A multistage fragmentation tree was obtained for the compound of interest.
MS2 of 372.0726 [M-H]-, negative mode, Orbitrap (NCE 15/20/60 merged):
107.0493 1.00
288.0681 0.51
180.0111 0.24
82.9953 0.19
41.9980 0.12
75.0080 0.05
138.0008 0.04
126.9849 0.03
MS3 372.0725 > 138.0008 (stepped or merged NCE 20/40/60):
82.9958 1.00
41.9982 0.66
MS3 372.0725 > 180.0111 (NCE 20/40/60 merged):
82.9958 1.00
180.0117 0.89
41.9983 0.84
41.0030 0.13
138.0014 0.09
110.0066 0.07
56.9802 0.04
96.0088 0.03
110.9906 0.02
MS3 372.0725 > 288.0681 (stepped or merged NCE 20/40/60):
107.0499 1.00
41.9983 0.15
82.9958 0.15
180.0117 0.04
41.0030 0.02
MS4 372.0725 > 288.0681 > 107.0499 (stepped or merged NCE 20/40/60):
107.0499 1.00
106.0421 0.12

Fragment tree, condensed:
C19H18NO3S2- -(C11H12OS)-> C8H6NO2S-
Question: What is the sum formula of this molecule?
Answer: C19H19NO3S2
Question: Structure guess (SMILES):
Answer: Cc1ccccc1OCC(=O)NCC(O)(c1cccs1)c1cccs1
